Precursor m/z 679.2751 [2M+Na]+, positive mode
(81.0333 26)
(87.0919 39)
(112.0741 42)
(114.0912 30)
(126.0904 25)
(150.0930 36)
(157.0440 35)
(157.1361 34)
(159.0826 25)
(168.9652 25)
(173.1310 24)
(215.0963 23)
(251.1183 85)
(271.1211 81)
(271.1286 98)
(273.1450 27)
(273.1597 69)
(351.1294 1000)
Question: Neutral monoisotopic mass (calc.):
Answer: 328.1423
Question: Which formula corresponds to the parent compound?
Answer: C18H20N2O4
Question: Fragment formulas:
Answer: 251.1183 C16H15N2O+; 150.0930 C9H12NO+
Question: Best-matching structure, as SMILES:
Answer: CCOc1ccc(N2CC(C(=O)NCc3ccco3)CC2=O)cc1
Question: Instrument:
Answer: Bruker timsTOF Pro 2
Question: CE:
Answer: 60 eV
Question: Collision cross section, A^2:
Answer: 261.1
